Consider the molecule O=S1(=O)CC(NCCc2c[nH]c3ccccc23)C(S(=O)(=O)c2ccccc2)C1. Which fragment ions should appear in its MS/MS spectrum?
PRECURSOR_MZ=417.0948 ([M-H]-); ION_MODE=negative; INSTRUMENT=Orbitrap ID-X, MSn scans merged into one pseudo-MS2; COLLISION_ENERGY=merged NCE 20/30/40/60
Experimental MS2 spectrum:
# S (> 30 %)
63.9620 [O2S-]; 141.0008 [C6H5O2S-]; 185.1076 [C12H13N2-]
# M (5–30 %)
41.9982; 120.0448; 129.0578 [C9H7N-]; 250.0974
